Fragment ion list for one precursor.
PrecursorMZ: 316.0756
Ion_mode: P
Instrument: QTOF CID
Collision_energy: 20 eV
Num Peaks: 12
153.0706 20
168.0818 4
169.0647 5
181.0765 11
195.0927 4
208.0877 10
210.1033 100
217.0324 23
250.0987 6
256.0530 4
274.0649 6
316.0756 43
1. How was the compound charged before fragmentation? [M+H]+
2. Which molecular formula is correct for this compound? C15H13N3O3S
3. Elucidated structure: Cc1nc(NS(=O)(=O)c2ccc(-c3ccccc3)cc2)no1
